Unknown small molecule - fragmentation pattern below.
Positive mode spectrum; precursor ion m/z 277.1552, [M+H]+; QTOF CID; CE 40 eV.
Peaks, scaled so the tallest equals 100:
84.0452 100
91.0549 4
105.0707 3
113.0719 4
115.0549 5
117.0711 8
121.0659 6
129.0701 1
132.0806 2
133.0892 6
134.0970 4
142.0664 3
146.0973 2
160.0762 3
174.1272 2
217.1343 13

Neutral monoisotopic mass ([M+H]+): 277.1552 - 1.0073 = 276.1479 Da
At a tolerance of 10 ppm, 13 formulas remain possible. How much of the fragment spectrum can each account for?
C15H20N2O3 +1.9 ppm, 100%
C12H21FN2O4 -2.2 ppm, 72%
C9H21N6O2P +5.7 ppm, 89%
C8H17FN8O2 +7.5 ppm, 99%
Fragment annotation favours C15H20N2O3, with a +1.9 ppm error and RDBE of 7.
Candidate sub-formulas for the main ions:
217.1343 C13H17N2O+, loss of C2H4O2
142.0664 C10H8N+, loss of C5H13NO3
134.0970 C9H12N+, loss of C6H9NO3
133.0892 C9H11N+, loss of C6H10NO3
121.0659 C8H9O+, loss of C7H12N2O2
117.0711 C9H9+, loss of C6H12N2O3
115.0549 C9H7+, loss of C6H14N2O3
113.0719 C5H9N2O+, loss of C10H12O2
84.0452 C4H6NO+, loss of C11H15NO2
For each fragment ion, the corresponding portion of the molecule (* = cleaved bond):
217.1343 *C(C)(CNC(=O)N1CCC1)c1ccccc1
134.0970 *NCC(*)(C)c1ccccc1
133.0892 *NCC(*)(C)c1ccccc1
117.0711 *CC(*)(C)c1ccccc1
Formula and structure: C15H20N2O3; COC(=O)C(C)(CNC(=O)N1CCC1)c1ccccc1
